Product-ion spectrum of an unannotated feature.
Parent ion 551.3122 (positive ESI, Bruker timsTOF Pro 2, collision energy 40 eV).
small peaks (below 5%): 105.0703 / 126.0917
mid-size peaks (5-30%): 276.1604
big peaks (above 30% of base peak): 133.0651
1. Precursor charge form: [2M+H]+
2. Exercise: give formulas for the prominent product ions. 276.1604 C16H22NO3+, 133.0651 C9H9O+
3. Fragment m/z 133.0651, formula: C9H9O+
4. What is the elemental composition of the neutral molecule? C16H21NO3
5. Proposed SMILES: CCN1CC(COC(=O)c2cccc(C)c2C)CC1=O
